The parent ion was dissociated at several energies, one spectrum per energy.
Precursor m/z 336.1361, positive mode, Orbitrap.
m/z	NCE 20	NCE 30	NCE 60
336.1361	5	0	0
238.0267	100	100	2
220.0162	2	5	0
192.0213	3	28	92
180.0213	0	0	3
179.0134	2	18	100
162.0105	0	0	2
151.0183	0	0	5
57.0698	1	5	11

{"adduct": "[M+H]+", "fragments": "238.0267 C11H9ClNO3+, 192.0213 C10H7ClNO+, 57.0698 C4H9+", "formula": "C18H22ClNO3", "class": "Phenoxyacetic acid derivatives", "smiles": "CCCCCC(C)OC(=O)COc1ccc(Cl)c2cccnc12", "name": "Cloquintocet-mexyl"}
